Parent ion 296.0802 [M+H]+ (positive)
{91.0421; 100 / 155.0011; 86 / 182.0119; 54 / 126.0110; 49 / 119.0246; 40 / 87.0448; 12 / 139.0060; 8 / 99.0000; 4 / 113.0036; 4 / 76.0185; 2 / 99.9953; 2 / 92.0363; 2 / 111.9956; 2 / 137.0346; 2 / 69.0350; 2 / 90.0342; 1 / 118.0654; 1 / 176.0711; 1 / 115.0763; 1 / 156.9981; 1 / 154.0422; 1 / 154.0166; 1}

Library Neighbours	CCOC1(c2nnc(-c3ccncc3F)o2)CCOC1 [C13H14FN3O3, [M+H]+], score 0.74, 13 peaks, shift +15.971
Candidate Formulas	C14H9F4N3 (-1.1 ppm), C13H14ClN3O3 (+1.9 ppm), C11H10FN5O4 (+4.2 ppm), C19H9N3O (-5.6 ppm); 44 CHNOPSFCl formulas within 10 ppm
Formula	C13H14ClN3O3
Fragments	182.0119 C7H5ClN3O+, 119.0246 C6H3N2O+, 87.0448 C4H7O2+
Smiles	CCOC1(c2nnc(-c3ccncc3Cl)o2)CCOC1
Instrument	Bruker timsTOF Pro 2
Collision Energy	40 eV
Ccs	173.1
